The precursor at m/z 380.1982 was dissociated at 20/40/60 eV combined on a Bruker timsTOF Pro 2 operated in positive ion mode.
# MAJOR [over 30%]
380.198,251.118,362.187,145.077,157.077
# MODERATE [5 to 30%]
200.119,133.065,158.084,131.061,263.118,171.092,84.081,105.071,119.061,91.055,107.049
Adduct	[M+H]+
Diagnostic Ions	91.055 = benzyl/tropylium; 84.081 = tetrahydropyridinium (piperidine type)
Formula	C22H25N3O3
Smiles	C(C)(Oc1cccc(CO)c1)C(=O)N1CCC(c2c[nH]c3ncccc23)CC1
